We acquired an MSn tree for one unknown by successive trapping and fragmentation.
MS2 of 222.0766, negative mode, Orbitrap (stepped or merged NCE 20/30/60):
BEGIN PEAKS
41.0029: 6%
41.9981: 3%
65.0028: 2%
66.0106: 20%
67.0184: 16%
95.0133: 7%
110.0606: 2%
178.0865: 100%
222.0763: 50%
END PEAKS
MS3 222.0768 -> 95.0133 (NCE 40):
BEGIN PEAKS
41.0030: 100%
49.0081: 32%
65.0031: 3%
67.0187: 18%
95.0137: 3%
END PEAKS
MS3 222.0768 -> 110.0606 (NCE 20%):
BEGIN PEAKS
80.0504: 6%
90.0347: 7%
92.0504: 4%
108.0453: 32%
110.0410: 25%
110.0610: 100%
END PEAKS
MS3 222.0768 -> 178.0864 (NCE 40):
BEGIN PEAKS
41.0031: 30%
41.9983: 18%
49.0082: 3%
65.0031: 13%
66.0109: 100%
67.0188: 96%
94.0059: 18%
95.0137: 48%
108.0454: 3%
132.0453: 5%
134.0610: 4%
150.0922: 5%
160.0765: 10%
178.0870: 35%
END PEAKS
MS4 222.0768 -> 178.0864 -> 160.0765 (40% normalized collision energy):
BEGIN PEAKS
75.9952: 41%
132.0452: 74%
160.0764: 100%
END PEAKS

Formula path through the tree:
C11H12NO4- -(C6H9NO2)-> C5H3O2-
C11H12NO4- -(C5H4O3)-> C6H8NO-
C11H12NO4- -(CO2)-> C10H12NO2- -(H2O)-> C10H10NO-
What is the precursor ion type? [M-H]-. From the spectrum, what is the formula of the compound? C11H13NO4. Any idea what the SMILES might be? O=C(O)C1CCCCN1C(=O)c1ccco1.
